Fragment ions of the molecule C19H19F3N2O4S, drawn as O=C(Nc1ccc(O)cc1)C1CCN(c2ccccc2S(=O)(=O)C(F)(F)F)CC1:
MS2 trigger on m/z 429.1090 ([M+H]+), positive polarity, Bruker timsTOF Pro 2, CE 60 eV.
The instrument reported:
• (104.050,32) C7H6N+
• (105.058,32) C7H7N+
• (108.045,43) C6H6NO+
• (109.052,26) C6H7NO+
• (130.066,19) C9H8N+
• (144.081,37) C10H10N+
• (156.081,22) C11H10N+
• (158.097,73) C11H12N+
• (168.081,20) C12H10N+
• (186.092,100)
• (238.015,17) C8H7F3NO2S+
CCS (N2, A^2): 190.7
